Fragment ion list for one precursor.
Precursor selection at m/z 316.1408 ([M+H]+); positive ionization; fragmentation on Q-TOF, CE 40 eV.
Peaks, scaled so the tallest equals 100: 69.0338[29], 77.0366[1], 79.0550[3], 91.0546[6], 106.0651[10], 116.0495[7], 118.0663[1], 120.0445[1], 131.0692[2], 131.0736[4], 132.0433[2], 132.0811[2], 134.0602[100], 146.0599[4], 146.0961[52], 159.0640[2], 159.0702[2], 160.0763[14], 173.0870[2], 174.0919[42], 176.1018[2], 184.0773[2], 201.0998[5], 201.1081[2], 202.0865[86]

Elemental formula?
C15H17N5O3
SMILES:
CN(C(=O)C1CC1)c1ccccc1C(=O)NCc1n[nH]c(=O)[nH]1
